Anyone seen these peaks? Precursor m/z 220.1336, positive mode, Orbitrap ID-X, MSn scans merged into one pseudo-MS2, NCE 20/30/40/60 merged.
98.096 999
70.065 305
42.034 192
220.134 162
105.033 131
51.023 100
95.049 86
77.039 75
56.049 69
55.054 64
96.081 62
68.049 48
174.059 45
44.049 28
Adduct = [M+H]+
Formula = C13H17NO2
Fragments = 105.033 C7H5O+; 98.096 C6H12N+; 70.065 C4H8N+; 51.023 C4H3+; 42.034 C2H4N+
Diagnostic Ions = 105.033 = benzoyl, 77.039 = phenyl, 70.065 = pyrrolinium (proline/pyrrolidine immonium)
Smiles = CN1CCCC1COC(=O)c1ccccc1
Name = (S)-UFR2709
